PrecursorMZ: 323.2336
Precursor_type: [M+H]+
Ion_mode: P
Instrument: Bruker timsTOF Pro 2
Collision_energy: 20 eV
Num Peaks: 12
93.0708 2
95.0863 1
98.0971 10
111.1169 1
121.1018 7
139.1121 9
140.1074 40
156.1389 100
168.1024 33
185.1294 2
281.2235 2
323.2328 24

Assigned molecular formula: C18H30N2O3. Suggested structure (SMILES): CC(=O)NC(CC1CCC1)C(=O)N1CCC12CCC(CO)CC2.
